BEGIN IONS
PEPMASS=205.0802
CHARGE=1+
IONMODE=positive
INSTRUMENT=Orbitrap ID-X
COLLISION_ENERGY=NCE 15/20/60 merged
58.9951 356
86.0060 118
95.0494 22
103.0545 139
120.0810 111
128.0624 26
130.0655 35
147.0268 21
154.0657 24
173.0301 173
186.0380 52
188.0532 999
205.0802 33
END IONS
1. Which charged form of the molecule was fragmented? [M+H]+
2. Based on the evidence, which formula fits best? C11H12N2S
3. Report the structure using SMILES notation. NC(Cc1ccccc1)c1nccs1
